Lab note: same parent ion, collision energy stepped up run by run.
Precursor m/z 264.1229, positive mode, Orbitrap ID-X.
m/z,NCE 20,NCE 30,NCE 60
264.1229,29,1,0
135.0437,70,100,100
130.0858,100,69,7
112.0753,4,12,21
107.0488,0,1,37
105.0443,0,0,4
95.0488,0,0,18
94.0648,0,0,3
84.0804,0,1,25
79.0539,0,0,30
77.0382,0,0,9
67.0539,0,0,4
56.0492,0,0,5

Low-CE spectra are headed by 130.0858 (C6H12NO2+); high-CE spectra are headed by 135.0437 (C8H7O2+).
adduct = [M+H]+
fragments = 135.0437 C8H7O2+, 130.0858 C6H12NO2+, 112.0753 C6H10NO+, 107.0488 C7H7O+, 95.0488 C6H7O+, 84.0804 C5H10N+, 79.0539 C6H7+
formula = C14H17NO4
smiles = Cc1ccc(O)c(C(=O)N2CCC(C(=O)O)CC2)c1
name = 1-(2-hydroxy-5-methylbenzoyl)piperidine-4-carboxylic acid
